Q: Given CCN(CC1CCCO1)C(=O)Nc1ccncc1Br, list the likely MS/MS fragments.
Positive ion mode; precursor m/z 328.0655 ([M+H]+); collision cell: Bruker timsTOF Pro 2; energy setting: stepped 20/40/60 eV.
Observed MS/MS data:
       m/z       Int.
  328.0660        683
  198.9507        424
  173.9555         23
  156.1028       1000
  130.1233        514
  128.1079        546
  120.0325         25
  100.0763         62
   99.0687         74
   85.0657         47
   84.0819         36
   83.0501        109
Collision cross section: 164.8
